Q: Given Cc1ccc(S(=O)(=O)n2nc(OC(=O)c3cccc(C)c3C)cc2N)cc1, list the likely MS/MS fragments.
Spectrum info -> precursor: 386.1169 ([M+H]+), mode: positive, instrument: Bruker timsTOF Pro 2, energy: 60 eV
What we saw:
77.0399 131 C6H5+
79.0556 181 C6H7+
103.0554 153 C8H7+
105.0707 999 C8H9+
133.0661 662 C9H9O+
Ion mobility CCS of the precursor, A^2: 193.2
